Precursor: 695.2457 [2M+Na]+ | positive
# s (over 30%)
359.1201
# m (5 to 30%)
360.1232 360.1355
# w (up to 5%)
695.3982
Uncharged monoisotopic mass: 336.1297. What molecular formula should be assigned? C14H19F3N2O4. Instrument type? Bruker timsTOF Pro 2. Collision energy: 20 eV. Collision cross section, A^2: 230.3.
